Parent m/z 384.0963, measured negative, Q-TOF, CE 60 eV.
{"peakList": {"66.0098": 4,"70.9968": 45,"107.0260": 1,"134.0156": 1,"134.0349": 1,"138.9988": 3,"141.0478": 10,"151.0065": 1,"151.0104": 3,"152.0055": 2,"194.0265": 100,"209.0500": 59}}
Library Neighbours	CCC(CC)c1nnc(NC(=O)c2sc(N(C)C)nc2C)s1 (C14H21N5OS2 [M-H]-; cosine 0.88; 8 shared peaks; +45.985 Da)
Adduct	[M-H]-
Neutral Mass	385.1031
Formula	C18H19N5OS2
Fragments	141.0478 C6H9N2S-
Smiles	Cc1nc(N(C)C)sc1C(=O)Nc1nnc(C2(c3ccccc3)CC2)s1
